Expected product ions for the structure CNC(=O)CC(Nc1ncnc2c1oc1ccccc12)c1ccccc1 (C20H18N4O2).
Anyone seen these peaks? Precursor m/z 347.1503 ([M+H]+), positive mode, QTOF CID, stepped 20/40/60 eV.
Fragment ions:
105.0705 (23, C8H9+), 132.0453 (10), 159.0560 (9, C9H7N2O+), 169.0402 (4, C10H5N2O+), 186.0670 (100, C10H8N3O+), 212.0462 (6), 274.0983 (22, C17H12N3O+), 347.1507 (78, C20H19N4O2+)
